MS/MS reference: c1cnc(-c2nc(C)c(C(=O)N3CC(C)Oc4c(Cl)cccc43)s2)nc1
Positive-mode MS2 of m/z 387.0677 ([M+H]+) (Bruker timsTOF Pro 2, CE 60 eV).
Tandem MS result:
large (over 30%): [106.040 136.010 [C6H4N2S+] 176.029 [C8H6N3S+] 177.036]
medium (5 to 30%): [70.996 72.003 79.030 [C4H3N2+] 123.002 [C5H3N2S+] 154.006 [C7H5ClNO+] 170.001 [C7H5ClNO2+] 182.038 204.023 [C9H6N3OS+] 281.050 [C13H14ClN2OS+]]
small (up to 5%): [98.991 99.000 [C5H4Cl+] 126.995 146.061 [C9H8NO+] 164.028 [C7H6N3S+] 168.022 [C8H7ClNO+] 204.060]
CCS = 187.1
